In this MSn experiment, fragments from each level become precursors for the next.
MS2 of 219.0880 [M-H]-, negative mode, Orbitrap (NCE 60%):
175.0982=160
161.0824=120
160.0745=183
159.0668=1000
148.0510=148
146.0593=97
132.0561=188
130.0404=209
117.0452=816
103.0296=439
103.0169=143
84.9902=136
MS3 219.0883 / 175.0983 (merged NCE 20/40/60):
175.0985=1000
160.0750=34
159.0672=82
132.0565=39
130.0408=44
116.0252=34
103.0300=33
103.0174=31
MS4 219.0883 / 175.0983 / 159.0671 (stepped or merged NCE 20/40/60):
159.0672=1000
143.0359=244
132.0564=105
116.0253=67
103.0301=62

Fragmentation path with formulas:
C10H11N4O2-, minus CO2 gives C9H11N4-, minus CH4 gives C8H7N4-
{"formula": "C10H12N4O2", "smiles": "CN(C)c1ncnc2c1cc(C(=O)O)n2C", "name": "4-(dimethylamino)-7-methyl-7H-pyrrolo[2,3-d]pyrimidine-6-carboxylic acid"}
